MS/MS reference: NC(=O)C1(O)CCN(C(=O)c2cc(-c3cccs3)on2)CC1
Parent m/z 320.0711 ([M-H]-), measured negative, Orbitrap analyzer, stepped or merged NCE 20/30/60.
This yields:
65.998 ... 59 <C3NO->
82.996 ... 9 <C4H3S->
150.001 ... 100 <C7H4NOS->
320.071 ... 20 <C14H14N3O4S->
